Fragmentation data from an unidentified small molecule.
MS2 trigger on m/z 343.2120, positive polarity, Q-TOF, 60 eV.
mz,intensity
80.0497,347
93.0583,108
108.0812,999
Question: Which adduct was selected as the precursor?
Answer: [M+H]+
Question: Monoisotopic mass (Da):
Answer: 342.2056
Question: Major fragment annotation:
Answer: 108.0812 C7H10N+; 93.0583 C6H7N+; 80.0497 C5H6N+
Question: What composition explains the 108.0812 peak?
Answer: C7H10N+
Question: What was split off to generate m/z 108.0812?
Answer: C12H17N3O2
Question: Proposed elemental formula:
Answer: C19H26N4O2
Question: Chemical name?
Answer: 4-(2-{[(1-ethyl-1H-pyrrol-3-yl)methyl](methyl)amino}acetamido)-N,N-dimethylbenzamide
Question: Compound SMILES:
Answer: CCn1ccc(CN(C)CC(=O)Nc2ccc(C(=O)N(C)C)cc2)c1
